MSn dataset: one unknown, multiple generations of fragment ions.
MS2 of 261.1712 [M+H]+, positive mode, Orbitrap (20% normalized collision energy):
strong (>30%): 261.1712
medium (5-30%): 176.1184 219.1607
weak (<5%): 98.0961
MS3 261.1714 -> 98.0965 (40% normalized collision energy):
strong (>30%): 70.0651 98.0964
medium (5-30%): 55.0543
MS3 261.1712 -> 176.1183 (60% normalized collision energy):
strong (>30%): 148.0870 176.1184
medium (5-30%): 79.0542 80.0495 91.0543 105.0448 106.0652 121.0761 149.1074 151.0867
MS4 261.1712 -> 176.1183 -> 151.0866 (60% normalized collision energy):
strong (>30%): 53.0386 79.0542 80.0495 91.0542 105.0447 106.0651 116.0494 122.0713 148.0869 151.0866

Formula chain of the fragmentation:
C14H21N4O+ -(C8H9N3O)-> C6H12N+
C14H21N4O+ -(C4H7NO)-> C10H14N3+
Formula	C14H20N4O
Name	1-[4-(5,6,7,8-tetrahydroquinazolin-2-yl)piperazin-1-yl]ethan-1-one
Smiles	C(C)(=O)N1CCN(c2ncc3c(n2)CCCC3)CC1
